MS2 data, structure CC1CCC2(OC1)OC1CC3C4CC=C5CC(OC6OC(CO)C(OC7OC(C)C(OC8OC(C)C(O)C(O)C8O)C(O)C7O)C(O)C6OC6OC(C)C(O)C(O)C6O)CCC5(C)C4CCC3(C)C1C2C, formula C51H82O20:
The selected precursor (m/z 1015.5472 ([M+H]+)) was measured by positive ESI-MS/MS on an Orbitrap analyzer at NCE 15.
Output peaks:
85.0281 | 25 C4H5O2+ / 111.0438 | 22 C6H7O2+ / 129.0544 | 35 C6H9O3+ / 147.0651 | 25 C6H11O4+ / 239.0915 | 28 / 253.1955 | 16 C19H25+ / 257.1022 | 28 C12H17O6+ / 271.2058 | 12 C19H27O+ / 273.0982 | 16 C12H17O7+ / 275.1133 | 20 C12H19O7+ / 293.1236 | 100 C12H21O8+ / 309.1180 | 16 C12H21O9+ / 397.3104 | 76 C27H41O2+ / 415.3215 | 86 C27H43O3+ / 577.3733 | 13 / 723.4256 | 10
